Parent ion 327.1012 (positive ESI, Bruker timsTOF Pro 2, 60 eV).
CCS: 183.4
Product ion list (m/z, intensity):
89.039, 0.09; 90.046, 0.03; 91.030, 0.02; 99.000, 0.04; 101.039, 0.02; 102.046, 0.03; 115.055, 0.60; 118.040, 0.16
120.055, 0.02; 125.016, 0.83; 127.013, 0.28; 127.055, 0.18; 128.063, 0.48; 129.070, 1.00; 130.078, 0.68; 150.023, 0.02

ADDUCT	[M+H]+
PRECURSOR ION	C17H16ClN4O+
FRAGMENTS	130.078 C10H10+, 129.070 C10H9+, 128.063 C10H8+, 125.016 C7H6Cl+, 115.055 C9H7+
DIAGNOSTIC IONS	125.016 = chlorobenzyl
FORMULA	C17H15ClN4O
SMILES	O=C(NC(c1ccc(Cl)cc1)C1CC1)c1nccn2ccnc12
